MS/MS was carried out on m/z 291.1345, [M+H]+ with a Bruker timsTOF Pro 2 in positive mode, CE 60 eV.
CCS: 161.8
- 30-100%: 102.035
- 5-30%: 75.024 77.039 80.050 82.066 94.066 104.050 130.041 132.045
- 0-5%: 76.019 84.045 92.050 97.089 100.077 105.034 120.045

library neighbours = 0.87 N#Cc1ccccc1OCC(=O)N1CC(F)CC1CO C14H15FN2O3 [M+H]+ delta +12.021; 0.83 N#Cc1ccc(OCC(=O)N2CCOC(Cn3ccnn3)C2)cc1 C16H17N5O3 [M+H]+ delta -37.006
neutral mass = 290.1267
formula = C15H18N2O4
diagnostic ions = 77.039 = phenyl
smiles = COC1CC(CO)N(C(=O)COc2ccccc2C#N)C1
